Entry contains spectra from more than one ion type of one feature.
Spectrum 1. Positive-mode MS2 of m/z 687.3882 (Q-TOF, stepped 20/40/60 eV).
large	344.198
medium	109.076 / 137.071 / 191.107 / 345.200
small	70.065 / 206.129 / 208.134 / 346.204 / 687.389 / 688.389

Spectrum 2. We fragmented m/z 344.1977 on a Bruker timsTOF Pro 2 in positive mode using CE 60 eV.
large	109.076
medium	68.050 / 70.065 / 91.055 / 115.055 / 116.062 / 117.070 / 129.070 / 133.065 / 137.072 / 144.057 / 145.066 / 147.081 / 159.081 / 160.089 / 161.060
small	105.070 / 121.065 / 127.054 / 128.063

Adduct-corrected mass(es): 343.1905 from 687.3882 as [2M+H]+, 343.1904 from 344.1977 as [M+H]+.
What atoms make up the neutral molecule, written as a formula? C19H25N3O3. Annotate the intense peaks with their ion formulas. from the [2M+H]+ precursor, 344.198 C19H26N3O3+; 191.107 C12H15O2+; 137.071 C7H9N2O+; 109.076 C6H9N2+; 70.065 C4H8N+. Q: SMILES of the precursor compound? COc1ccc(C2CCCN2C(=O)Cc2c(C)n[nH]c2C)cc1OC.
